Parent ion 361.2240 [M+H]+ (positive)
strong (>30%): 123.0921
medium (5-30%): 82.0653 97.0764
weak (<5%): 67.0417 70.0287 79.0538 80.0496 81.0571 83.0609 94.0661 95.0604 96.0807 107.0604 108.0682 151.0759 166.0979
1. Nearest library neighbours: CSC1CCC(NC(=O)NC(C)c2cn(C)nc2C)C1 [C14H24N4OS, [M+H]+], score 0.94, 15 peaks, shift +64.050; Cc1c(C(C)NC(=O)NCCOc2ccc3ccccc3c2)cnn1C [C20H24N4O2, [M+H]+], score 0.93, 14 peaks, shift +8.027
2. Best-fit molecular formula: C19H28N4O3
3. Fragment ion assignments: 123.0921 C7H11N2+; 97.0764 C5H9N2+; 80.0496 C5H6N+; 70.0287 C3H4NO+; 67.0417 C4H5N+
4. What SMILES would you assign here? COc1ccc(CCCNC(=O)NC(C)c2cnn(C)c2C)cc1OC
5. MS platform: Bruker timsTOF Pro 2
6. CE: 60 eV
7. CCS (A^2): 176.5
